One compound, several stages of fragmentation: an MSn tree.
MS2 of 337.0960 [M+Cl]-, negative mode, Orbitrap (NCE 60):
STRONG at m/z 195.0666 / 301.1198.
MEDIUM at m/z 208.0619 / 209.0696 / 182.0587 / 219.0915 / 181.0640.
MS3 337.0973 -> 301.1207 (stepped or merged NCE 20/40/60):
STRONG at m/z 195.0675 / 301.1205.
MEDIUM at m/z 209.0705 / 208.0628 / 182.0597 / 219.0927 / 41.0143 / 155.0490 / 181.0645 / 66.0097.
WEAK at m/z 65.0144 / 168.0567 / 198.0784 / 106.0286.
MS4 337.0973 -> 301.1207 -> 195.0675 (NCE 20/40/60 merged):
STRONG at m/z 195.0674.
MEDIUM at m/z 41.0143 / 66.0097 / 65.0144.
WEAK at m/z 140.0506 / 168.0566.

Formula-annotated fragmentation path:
C17H14ClN6- -(ClH)-> C17H13N6- -(C6H6N2)-> C11H7N4-
Q: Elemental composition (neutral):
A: C17H14N6
Q: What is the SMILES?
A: c1ccc(-c2cc(NCc3cccnc3)n3ncnc3n2)cc1
